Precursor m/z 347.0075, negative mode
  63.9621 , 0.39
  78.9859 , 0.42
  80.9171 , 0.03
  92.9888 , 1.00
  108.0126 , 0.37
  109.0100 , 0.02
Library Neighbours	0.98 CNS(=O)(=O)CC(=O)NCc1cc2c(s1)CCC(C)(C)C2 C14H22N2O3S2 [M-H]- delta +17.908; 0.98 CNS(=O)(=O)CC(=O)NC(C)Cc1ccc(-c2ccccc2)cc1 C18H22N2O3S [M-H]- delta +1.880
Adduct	[M-H]-
Formula	C12H17BrN2O3S
Precursor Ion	C12H16BrN2O3S-
Fragments	108.0126 C2H6NO2S-; 92.9888 CH3NO2S-; 78.9859 CH3O2S-; 63.9621 O2S-
Smiles	CNS(=O)(=O)CC(=O)NC(C)Cc1ccc(Br)cc1
Instrument	Bruker timsTOF Pro 2
Collision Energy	60 eV
Ccs	169.7
